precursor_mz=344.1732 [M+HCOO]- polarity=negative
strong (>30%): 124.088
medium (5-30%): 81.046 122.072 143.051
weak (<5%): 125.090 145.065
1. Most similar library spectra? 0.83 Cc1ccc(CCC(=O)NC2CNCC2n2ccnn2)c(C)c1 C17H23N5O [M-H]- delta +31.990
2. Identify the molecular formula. C16H21N5O
3. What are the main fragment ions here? 145.065 C10H9O-; 143.051 C10H7O-; 124.088 C6H10N3-; 122.072 C6H8N3-; 81.046 C4H5N2-
4. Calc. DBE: 9
5. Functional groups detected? amide, secondary amine, benzene ring, pyrrolidine
6. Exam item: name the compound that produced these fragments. 3-(2-methylphenyl)-N-[(3R,4S)-4-(1H-1,2,3-triazol-1-yl)pyrrolidin-3-yl]propanamide
7. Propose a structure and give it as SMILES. Cc1ccccc1CCC(=O)NC1CNCC1n1ccnn1
8. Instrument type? Bruker timsTOF Pro 2
9. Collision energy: 40 eV
10. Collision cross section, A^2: 182.0
